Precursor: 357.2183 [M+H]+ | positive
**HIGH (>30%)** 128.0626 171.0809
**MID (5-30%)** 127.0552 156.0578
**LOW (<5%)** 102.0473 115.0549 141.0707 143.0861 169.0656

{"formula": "C21H28N2O3", "smiles": "COc1ccc(CN2CCCC(O)(CC(=O)N(C)C)C2)c2ccccc12", "instrument": "Bruker timsTOF Pro 2", "collision_energy": "60 eV", "ccs": "187.3"}
